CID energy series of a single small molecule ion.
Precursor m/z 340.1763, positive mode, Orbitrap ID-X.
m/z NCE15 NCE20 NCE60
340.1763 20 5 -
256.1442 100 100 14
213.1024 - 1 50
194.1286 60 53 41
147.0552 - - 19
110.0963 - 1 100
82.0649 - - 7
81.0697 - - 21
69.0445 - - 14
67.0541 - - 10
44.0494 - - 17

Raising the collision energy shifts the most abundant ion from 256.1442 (C15H18N3O+) to 110.0963 (C7H12N+).
Name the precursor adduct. [M+H]+. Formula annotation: C18H21N5O2. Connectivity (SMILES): C1CC(Cn2cnc3ccccc3c2=O)CCN1Cc1nc(C)no1.
